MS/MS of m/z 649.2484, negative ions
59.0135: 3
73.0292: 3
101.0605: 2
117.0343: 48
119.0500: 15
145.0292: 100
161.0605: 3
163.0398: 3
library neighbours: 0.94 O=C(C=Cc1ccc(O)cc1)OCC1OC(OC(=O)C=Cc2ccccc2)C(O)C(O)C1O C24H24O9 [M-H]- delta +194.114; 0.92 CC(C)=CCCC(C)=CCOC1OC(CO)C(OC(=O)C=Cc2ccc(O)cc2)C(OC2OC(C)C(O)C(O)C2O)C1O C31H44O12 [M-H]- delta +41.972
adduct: [M-H]-
neutral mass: 650.2575
candidate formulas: C27H42ClF3N8OS2 (-1.1 ppm), C32H42O14 (-2.7 ppm), C28H40F6O10 (+4.8 ppm); 448 CHNOPSFCl formulas within 5 ppm
formula: C32H42O14
fragments: 145.0292 C9H5O2-, 119.0500 C8H7O-, 117.0343 C8H5O-
diagnostic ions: 163.0398 = coumarate, 59.0135 = acetate or sugar cross-ring ion
smiles: CC(=O)OCC1(O)CCC2C(COC3OC(CO)C(O)C(O)C3OC(=O)C=Cc3ccc(O)cc3)=COC(OC(=O)CC(C)C)C21
instrument: Orbitrap ID-X
collision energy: NCE 60%
